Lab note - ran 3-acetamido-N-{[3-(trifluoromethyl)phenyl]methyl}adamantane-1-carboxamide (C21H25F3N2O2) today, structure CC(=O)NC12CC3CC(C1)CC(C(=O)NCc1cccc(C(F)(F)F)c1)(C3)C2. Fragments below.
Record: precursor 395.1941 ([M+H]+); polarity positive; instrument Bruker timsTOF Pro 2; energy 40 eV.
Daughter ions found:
93.0702:4[C7H9+] 107.0860:4 133.1018:14 135.1176:15 159.0423:39[C8H6F3+] 161.0974:8 280.0954:4[C15H13F3NO+] 308.1634:4[C20H22NO2+] 314.1552:3 316.1518:3 336.1575:100[C19H21F3NO+] 395.1952:4[C21H26F3N2O2+]
CCS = 196.1
